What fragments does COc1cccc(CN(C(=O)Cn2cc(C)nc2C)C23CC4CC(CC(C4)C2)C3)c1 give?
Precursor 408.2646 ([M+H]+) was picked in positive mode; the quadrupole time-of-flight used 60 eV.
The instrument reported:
77.039 146 C6H5+
79.054 295 C6H7+
81.070 90 C6H9+
91.055 148 C7H7+
93.070 481 C7H9+
95.061 104 C5H7N2+
97.077 457 C5H9N2+
107.086 360 C8H11+
109.077 253 C6H9N2+
110.085 325 C6H10N2+
121.065 417 C8H9O+
135.118 999 C10H15+
137.072 167 C7H9N2O+
231.185 82
259.132 50 C14H17N3O2+
272.140 131 C15H18N3O2+
274.156 449 C15H20N3O2+
408.265 92 C25H34N3O2+
